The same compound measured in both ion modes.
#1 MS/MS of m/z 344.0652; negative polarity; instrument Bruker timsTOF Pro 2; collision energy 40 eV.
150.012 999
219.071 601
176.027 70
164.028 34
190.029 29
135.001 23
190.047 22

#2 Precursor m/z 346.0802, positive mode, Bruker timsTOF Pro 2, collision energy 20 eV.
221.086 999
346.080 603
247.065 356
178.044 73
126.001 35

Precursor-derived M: 345.0725 from 344.0652 as [M-H]-, 345.0729 from 346.0802 as [M+H]+.
FORMULA: C15H15N5OS2
FRAGMENTS: from the [M-H]- precursor, 219.071 C10H11N4S-; 164.028 C7H6N3S-; 150.012 C6H4N3S-
SMILES: O=C(Nc1ccsc1)N1CCN(c2ncnc3sccc23)CC1
